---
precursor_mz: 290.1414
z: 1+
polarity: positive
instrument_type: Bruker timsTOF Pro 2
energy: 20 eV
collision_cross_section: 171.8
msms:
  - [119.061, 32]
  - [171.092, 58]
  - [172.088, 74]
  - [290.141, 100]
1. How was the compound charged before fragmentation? [M+H]+
2. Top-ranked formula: C17H15N5
3. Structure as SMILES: N#Cc1ccc(N2CCCC2c2nc3ccccc3[nH]2)nc1
4. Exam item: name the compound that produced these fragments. 6-[2-(1H-1,3-benzodiazol-2-yl)pyrrolidin-1-yl]pyridine-3-carbonitrile
